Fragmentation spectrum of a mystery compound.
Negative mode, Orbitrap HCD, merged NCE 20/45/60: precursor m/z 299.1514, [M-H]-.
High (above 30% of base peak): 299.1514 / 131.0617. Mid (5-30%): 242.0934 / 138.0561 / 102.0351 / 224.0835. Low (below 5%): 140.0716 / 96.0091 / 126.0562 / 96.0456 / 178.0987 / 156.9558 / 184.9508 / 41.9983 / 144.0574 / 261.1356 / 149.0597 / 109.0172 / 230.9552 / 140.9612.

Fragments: 242.0934 C13H12N3O2-; 224.0835 C13H10N3O-; 138.0561 C7H8NO2-; 131.0617 C8H7N2-; 102.0351 C7H4N-
Formula: C16H20N4O2
Rdbe: 9
Smiles: c12ccccc1nc(CNC(=O)C1CC(=O)N(CC)C1)n2C
Name: 1-ethyl-N-[(1-methyl-1H-1,3-benzodiazol-2-yl)methyl]-5-oxopyrrolidine-3-carboxamide
